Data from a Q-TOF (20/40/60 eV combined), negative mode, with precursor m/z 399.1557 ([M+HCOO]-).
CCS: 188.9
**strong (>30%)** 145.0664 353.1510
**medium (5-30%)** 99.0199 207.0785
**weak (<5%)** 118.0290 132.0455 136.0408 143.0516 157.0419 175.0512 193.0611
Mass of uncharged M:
354.1580
Which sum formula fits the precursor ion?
C21H23N2O6-
Major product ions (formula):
353.1510 C20H21N2O4-; 207.0785 C10H11N2O3-; 193.0611 C9H9N2O3-; 145.0664 C10H9O-; 99.0199 C3H3N2O2-
Molecular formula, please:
C20H22N2O4
Determine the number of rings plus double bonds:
11
Substructures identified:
amide, phenol, methoxy, benzene ring
Putative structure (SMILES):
COc1ccccc1C(=O)NCC(=O)NC1CCCc2c(O)cccc21
